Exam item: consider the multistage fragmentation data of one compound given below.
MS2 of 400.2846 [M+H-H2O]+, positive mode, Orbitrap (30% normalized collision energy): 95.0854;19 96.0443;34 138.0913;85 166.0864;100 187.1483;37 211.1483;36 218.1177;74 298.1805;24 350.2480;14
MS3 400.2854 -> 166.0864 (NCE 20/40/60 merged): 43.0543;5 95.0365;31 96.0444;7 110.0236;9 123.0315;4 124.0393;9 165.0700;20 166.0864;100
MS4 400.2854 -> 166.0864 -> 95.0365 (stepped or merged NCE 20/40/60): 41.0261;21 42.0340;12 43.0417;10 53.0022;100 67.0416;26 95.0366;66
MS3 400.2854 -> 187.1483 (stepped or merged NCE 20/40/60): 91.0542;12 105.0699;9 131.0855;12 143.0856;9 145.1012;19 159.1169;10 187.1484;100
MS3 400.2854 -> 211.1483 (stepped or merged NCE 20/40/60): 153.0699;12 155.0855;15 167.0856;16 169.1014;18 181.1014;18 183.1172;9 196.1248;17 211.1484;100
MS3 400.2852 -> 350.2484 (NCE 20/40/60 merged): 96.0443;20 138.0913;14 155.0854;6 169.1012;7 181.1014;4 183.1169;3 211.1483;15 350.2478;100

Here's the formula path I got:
C25H38NO3+ -(CH6O2)-> C24H32NO+
1. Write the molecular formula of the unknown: C25H39NO4
2. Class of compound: Organoheterocyclic compounds > Isoindoles and derivatives > Isoindolines
3. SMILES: COC1CC(=O)C23C(=O)NC(CC(C)C)C2C(C)C(C)=CC3C=C(C)CCCC1O
